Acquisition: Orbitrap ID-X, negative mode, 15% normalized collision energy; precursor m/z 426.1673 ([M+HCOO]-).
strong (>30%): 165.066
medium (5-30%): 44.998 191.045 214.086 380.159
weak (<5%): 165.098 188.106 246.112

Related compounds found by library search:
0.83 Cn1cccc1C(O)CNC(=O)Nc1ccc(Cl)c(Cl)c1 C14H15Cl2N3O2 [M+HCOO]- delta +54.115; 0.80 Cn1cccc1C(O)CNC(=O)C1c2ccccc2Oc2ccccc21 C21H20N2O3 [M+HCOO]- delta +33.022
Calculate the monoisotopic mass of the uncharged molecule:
381.1689
Formula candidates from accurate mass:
C13H25ClFN7O3 (-0.1 ppm), C21H23N3O4 (+0.6 ppm), C9H26F3N9S2 (-3.6 ppm); 40 CHNOPSFCl formulas within 5 ppm
So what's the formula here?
C21H23N3O4
Resolved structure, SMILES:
COc1ccc(C2C(C(=O)NCc3ccncc3)OCC(=O)N2C2CC2)cc1
